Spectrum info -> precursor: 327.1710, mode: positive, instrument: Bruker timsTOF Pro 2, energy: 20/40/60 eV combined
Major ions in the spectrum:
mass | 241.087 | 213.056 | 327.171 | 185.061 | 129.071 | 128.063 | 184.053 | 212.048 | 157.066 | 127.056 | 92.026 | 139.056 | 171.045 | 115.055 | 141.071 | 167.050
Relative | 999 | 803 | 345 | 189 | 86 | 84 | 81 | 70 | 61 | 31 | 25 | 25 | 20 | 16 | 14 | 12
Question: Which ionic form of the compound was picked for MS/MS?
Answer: [M+H]+
Question: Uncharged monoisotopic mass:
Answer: 326.1630
Question: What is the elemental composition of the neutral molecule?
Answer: C19H22N2O3
Question: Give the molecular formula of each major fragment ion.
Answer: 241.087 C15H13O3+, 213.056 C13H9O3+, 185.061 C12H9O2+, 184.053 C12H8O2+, 157.066 C11H9O+
Question: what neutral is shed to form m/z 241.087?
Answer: C4H10N2
Question: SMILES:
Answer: CCOc1ccccc1Oc1ccccc1C(=O)N1CCC(N)C1
